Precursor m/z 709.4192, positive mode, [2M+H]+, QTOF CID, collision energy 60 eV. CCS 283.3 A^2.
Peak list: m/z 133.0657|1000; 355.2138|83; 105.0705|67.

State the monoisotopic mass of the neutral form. 354.2056. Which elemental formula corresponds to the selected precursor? C40H53N8O4+. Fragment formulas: 355.2138 C20H27N4O2+; 133.0657 C9H9O+; 105.0705 C8H9+. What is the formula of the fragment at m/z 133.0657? C9H9O+. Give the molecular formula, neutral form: C20H26N4O2. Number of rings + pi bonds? 10. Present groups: amide; methoxy; benzene ring; pyrrolidine. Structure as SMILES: COCc1n[nH]c(C2CN(C(=O)c3c(C)cccc3C)CC2C2CC2)n1.
